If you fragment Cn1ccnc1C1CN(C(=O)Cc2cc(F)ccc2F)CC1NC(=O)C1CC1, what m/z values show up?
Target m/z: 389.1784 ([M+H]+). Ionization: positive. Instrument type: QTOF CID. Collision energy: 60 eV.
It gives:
Tall [above 30% of base peak] at m/z 83.061 109.076 121.077 123.092 127.036 150.103.
Medium [5-30%] at m/z 110.084 133.077.
